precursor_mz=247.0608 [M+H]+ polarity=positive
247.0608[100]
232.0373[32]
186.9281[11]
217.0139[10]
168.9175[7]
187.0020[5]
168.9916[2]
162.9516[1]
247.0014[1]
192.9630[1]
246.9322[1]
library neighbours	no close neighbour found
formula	C13H10O5
fragments	232.0373 C12H8O5+; 217.0139 C11H5O5+
neutral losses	CH3 (a methyl radical) to 232.0373
rdbe	9
class	Coumarins and derivatives / Furanocoumarins
np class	Shikimates and Phenylpropanoids; Coumarins; Furocoumarins
smiles	COc1c2ccoc2c(OC)c2oc(=O)ccc12
name	Isopimpinellin
reported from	Apium graveolens, Toddalia asiatica, Ruta graveolens and others
instrument	Orbitrap ID-X
collision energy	20% (normalized)
